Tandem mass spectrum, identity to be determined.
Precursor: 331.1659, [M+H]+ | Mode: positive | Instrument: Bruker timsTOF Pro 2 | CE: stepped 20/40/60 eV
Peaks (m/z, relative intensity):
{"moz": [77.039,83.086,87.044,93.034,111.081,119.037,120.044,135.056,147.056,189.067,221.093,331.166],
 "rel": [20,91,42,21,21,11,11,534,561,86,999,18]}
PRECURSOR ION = C18H23N2O4+
FORMULA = C18H22N2O4
RDBE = 9
SMILES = o1c(N(CCC(=O)OC)C(=O)CC2CCCC2)nc2ccccc12
